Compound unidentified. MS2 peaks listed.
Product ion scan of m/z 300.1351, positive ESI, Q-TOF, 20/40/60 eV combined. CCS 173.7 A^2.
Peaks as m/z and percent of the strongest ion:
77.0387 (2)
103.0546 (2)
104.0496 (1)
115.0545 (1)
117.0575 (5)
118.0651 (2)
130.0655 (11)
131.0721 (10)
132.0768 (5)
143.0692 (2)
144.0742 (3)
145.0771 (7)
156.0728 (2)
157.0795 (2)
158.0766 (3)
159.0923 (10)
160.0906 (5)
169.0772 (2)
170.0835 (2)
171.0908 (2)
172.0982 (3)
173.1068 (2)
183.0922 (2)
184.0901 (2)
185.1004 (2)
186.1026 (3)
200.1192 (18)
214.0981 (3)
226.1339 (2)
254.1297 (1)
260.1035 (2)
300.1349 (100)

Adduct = [M+H]+
Fragments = 200.1192 C12H14N3+, 186.1026 C11H12N3+, 159.0923 C10H11N2+, 130.0655 C9H8N+, 117.0575 C8H7N+
Formula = C16H17N3O3
Smiles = Cc1cc(C)n(-c2cccc(N3CC(C(=O)O)CC3=O)c2)n1
Name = 1-[3-(3,5-dimethyl-1H-pyrazol-1-yl)phenyl]-5-oxopyrrolidine-3-carboxylic acid
